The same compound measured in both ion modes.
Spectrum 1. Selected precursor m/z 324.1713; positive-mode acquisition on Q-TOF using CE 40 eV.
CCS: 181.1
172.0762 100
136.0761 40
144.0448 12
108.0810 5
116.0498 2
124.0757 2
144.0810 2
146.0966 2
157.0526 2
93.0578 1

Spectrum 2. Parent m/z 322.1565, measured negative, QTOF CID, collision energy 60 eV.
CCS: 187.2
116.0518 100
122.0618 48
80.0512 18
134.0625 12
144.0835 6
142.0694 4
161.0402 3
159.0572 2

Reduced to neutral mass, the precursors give 323.1640 from 324.1713 as [M+H]+, 323.1638 from 322.1565 as [M-H]-.
Question: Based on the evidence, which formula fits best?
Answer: C19H21N3O2
Question: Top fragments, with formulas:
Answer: from the [M+H]+ precursor, 172.0762 C11H10NO+; 144.0448 C9H6NO+; 136.0761 C8H10NO+; 108.0810 C7H10N+
Question: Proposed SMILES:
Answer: [nH]1c(C)cc(C)c(CNC(=O)c2cn(CC)c3ccccc23)c1=O
